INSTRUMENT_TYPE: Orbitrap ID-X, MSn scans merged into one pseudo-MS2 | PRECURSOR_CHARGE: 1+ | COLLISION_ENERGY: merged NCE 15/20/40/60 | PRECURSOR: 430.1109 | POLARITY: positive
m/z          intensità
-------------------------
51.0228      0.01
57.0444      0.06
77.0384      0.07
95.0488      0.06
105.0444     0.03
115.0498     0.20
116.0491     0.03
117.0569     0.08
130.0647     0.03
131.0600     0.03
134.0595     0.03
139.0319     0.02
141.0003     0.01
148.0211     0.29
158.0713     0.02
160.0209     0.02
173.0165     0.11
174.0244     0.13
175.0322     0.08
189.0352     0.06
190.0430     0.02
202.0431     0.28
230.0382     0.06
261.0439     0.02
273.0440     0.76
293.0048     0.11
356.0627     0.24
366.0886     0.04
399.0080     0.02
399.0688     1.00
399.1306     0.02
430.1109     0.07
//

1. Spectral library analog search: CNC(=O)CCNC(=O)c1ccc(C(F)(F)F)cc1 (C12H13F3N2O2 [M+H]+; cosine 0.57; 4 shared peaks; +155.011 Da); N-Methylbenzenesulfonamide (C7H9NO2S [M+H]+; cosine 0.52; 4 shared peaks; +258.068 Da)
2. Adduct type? [M+H]+
3. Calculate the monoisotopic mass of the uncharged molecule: 429.1042
4. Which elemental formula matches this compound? C18H19N7O2S2
5. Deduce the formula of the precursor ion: C18H20N7O2S2+
6. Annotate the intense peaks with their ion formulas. 399.0688 C17H15N6O2S2+, 356.0627 C16H14N5OS2+, 273.0440 C12H9N4O2S+, 202.0431 C10H8N3S+, 115.0498 C4H7N2O2+
7. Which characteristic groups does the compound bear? amide, imide, urea, thioether, benzene ring
8. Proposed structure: CNC(=O)NC(=O)CSc1nnc(CSc2ccc(C)nn2)n1-c1ccccc1
